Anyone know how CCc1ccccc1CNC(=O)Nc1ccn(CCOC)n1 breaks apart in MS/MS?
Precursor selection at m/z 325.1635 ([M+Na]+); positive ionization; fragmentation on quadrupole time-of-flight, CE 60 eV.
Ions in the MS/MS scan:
118.066 100 C8H8N+
119.061 40 C7H7N2+
174.064 39 C7H9N3NaO+
117.060 34
119.059 21 C5H8N2Na+
94.065 16
77.036 15
92.050 13
90.046 10 C7H6+
95.068 10
CCS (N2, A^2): 250.4
